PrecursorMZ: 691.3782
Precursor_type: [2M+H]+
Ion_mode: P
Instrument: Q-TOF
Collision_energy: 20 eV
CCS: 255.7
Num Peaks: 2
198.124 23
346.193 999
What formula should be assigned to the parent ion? C38H49F2N6O4+
Write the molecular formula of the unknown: C19H24FN3O2
Calc. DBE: 9
Annotated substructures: lactam; urea; benzene ring; aryl fluoride
Top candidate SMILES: CC1CC1N1CC(NC(=O)NC2(c3cccc(F)c3)CCC2)CC1=O
